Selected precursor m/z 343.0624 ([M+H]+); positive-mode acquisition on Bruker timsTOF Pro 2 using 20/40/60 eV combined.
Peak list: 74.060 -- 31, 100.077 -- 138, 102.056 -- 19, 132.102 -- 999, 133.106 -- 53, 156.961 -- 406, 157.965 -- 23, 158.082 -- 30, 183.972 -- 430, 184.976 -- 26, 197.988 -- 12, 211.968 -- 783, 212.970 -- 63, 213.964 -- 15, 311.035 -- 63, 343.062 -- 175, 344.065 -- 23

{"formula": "C15H16Cl2N2O3", "smiles": "C1C(COC)OCCN1C(=O)c1[nH]c2ccc(Cl)cc2c1Cl", "name": "3,5-dichloro-2-[2-(methoxymethyl)morpholine-4-carbonyl]-1H-indole"}
